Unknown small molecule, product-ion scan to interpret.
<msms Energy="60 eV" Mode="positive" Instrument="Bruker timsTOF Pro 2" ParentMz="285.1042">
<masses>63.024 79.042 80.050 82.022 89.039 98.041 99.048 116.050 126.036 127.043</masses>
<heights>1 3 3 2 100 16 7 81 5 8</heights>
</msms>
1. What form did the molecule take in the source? [M+H]+
2. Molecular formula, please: C16H13FN2O2
3. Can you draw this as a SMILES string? CC(=O)Nc1ccc(OCc2cccc(C#N)c2)c(F)c1
